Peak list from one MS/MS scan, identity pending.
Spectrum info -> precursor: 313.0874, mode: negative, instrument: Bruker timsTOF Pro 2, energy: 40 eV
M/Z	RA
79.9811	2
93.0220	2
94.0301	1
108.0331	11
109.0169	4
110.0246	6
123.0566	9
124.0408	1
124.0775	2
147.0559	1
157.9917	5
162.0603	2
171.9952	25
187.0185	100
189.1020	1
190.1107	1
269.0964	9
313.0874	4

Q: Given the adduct [M-H]-, what is the neutral mass? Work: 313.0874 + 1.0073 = 314.0947 Da.
Mass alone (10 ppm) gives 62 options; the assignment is C13H18N2O5S, error +3.3 ppm, RDBE 6.
Product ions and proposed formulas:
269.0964 C12H17N2O3S-, loss of carbon dioxide (CO2)
187.0185 C6H7N2O3S-, loss of C7H10O2
171.9952 C5H4N2O3S-, loss of C8H13O2
157.9917 C5H4NO3S-, loss of C8H13NO2
Fragment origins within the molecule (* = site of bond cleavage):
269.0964 *C1CCCC(NS(=O)(=O)c2cncc(OC)c2)C1
187.0185 *NS(=O)(=O)c1cncc(OC)c1
171.9952 *NS(=O)(=O)c1cncc(O*)c1
157.9917 *Oc1cncc(S(*)(=O)=O)c1
Match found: C13H18N2O5S / COc1cncc(S(=O)(=O)NC2CCCC(C(=O)O)C2)c1
Heads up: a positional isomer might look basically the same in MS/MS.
